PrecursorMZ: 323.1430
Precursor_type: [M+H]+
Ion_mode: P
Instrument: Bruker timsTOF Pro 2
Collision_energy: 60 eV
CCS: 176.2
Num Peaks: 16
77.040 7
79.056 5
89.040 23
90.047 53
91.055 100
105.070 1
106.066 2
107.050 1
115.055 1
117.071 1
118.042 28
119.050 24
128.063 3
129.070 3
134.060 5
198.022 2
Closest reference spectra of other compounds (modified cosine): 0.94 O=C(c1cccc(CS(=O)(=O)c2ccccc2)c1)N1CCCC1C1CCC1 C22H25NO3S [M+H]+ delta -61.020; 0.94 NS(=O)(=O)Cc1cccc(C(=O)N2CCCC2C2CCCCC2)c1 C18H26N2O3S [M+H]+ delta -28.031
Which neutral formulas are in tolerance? C16H22N2O3S (+1.9 ppm), C9H16F6N6 (+5.2 ppm), C9H19FN8O2S (+6.7 ppm), C9H22F3N4O3P (-7.6 ppm), C8H21ClF2N6O3 (+7.9 ppm); 44 CHNOPSFCl formulas within 10 ppm
Identify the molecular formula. C16H22N2O3S
Are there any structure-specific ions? 91.055 = benzyl/tropylium; 77.040 = phenyl
Key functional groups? amide, sulfonamide, benzene ring, pyrrolidine
SMILES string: NS(=O)(=O)Cc1cccc(C(=O)N2CCCC2C2CCC2)c1
